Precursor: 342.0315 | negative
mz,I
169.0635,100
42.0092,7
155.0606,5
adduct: [M-H]-
formula: C16H11Cl2N5
rdbe: 13
groups: benzene ring; indole; aryl chloride
smiles: Cc1ccc2[nH]cc(-c3nnnn3-c3ccc(Cl)c(Cl)c3)c2c1
name: 3-[1-(3,4-dichlorophenyl)-1H-tetraazol-5-yl]-5-methyl-1H-indole
instrument: Orbitrap ID-X
collision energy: NCE 60%
